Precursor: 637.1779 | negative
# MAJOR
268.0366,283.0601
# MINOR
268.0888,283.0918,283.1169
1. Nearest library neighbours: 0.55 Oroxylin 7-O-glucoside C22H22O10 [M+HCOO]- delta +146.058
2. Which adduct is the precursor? [M+HCOO]-
3. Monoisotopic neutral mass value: 592.1792
4. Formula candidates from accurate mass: C28H32O14 (+0.8 ppm), C39H29O4P (-1.1 ppm), C25H24F4N8O5 (-1.5 ppm), C24H31ClF6N2O6 (+3.7 ppm); 414 CHNOPSFCl formulas within 5 ppm
5. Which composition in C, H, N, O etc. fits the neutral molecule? C28H32O14
6. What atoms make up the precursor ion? C29H33O16-
7. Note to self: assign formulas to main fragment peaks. 283.0601 C16H11O5-; 268.0366 C15H8O5-
8. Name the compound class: Phenylpropanoids and polyketides > Flavonoids
9. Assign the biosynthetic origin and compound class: Shikimates and Phenylpropanoids > Flavonoids
10. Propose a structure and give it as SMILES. O1C(COC2OC(C)C(O)C(O)C2O)C(O)C(O)C(O)C1Oc1cc(O)c2c(=O)cc(-c3ccc(OC)cc3)oc2c1
11. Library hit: Linarin
12. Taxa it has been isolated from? Buddleja officinalis, Cirsium japonicum and others
13. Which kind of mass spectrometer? Orbitrap ID-X
14. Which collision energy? NCE 60%
